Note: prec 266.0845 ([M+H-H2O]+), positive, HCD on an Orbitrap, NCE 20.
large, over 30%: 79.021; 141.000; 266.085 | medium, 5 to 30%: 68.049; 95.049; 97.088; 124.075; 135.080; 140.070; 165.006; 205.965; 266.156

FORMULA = C13H17NO4S
GROUPS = carboxylic acid; sulfonamide; benzene ring; piperidine
SMILES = O=C(O)CC1CCCN(S(=O)(=O)c2ccccc2)C1
